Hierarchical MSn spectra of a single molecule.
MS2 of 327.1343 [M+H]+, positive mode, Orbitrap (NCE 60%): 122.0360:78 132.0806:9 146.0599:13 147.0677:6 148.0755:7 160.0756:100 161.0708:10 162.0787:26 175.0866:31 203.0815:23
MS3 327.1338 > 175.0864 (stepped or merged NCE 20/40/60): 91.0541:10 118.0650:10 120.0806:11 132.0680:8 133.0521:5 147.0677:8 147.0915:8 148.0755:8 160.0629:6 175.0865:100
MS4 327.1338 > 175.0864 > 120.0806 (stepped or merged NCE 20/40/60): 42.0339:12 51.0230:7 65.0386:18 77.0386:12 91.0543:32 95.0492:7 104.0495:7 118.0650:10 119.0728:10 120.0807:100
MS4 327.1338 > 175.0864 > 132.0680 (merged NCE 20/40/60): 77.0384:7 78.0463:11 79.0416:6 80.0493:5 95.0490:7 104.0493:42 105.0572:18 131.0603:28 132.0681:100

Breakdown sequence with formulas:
C18H19N2O4+ -(C8H8O3)-> C10H11N2O+ -(C2HNO)-> C8H10N+
C18H19N2O4+ -(C8H8O3)-> C10H11N2O+ -(C2H3O)-> C8H8N2+
1. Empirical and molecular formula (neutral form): C18H18N2O4
2. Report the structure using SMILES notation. O=C1Cc2cc(NC(=O)COc3ccccc3OC)ccc2N1C
